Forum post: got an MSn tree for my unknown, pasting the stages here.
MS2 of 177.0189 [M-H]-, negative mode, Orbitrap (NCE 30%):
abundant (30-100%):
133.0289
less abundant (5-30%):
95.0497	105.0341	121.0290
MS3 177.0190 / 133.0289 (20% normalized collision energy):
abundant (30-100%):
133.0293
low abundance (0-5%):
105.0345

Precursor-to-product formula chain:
C9H5O4-, minus CO2 gives C8H5O2-
1. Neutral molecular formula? C9H6O4
2. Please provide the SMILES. OC(=O)c1cc(O)c2ccoc2c1
